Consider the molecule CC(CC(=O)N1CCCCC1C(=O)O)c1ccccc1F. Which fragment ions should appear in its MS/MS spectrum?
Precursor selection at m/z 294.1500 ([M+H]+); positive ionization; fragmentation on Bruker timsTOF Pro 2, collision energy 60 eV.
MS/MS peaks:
Peak m/z:
77.0386,83.0284,84.0810,97.0453,102.0473,103.0548,109.0452,123.0612
Height:
36,3,100,3,3,93,21,37
ion:
C6H5+,-,C5H10N+,C6H6F+,-,C8H7+,C7H6F+,C8H8F+
